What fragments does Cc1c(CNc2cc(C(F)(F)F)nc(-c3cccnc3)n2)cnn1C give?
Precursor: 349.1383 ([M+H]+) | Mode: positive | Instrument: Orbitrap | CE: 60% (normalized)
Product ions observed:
56.049 8
105.044 10
109.076 97
137.032 4
214.059 3
224.043 5
241.070 100
